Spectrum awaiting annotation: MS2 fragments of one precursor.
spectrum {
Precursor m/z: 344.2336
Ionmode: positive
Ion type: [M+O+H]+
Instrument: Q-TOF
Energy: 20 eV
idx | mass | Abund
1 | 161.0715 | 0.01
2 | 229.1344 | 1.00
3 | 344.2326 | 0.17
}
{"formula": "C20H29N3O", "smiles": "CC(C)(CCN1CCCCCC1)NC(=O)c1cccc(CC#N)c1"}
